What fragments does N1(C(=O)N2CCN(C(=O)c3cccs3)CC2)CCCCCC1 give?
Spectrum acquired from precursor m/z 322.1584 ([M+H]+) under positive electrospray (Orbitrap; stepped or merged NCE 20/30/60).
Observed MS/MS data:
BEGIN PEAKS
(126.0912 1000) C7H12NO+
(55.0540 614) C4H7+
(83.0852 177) C6H11+
(322.1570 132) C16H24N3O2S+
(98.0962 109) C6H12N+
(110.9896 99) C5H3OS+
(81.0695 28) C6H9+
(70.0649 25) C4H8N+
END PEAKS
